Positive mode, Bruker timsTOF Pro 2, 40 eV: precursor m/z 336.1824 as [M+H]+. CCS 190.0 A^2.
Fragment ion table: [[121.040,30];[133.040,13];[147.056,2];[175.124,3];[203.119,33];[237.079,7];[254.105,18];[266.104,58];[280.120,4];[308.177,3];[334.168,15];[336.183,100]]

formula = C19H21N5O
groups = amide; aniline nitrogen; benzene ring; pyridine; pyrazole
smiles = O=C(Nc1ccc2[nH]ncc2c1)c1ccc(N2CCCCCC2)nc1
